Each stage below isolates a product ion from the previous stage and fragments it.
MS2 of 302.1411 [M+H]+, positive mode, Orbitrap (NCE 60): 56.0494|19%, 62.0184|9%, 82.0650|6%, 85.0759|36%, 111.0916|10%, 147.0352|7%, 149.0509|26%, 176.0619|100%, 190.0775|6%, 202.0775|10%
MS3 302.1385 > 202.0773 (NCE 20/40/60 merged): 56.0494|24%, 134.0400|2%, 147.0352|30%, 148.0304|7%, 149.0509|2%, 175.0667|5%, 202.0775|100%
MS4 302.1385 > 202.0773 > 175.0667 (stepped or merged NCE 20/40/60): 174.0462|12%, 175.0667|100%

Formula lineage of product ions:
C15H17FN5O+ -(C4H8N2O)-> C11H9FN3+ -(CHN)-> C10H8FN2+
- What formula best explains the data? C15H16FN5O
- What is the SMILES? N1(c2ncnc3ccc(F)cc23)CC(N2CCNC(=O)C2)C1
